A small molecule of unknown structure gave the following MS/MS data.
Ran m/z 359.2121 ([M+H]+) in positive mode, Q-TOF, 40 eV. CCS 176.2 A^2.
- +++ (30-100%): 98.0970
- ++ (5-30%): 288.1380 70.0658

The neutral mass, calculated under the [M+H]+ assumption, is 359.2121 - 1.0073 = 358.2048 Da.
formula_candidates=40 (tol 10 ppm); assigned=C16H30N4O3S; error=+2.7 ppm; rdbe=4
Product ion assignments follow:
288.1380 C12H22N3O3S+, loss of C4H9N
98.0970 C6H12N+, loss of C10H19N3O3S
70.0658 C4H8N+, loss of C12H23N3O3S
Rough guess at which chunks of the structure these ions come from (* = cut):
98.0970 *C1CCN(C)CC1
Best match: CC1CN(C(=O)CN2CCCS2(=O)=O)CCN1C1CCN(C)CC1 [C16H30N4O3S]
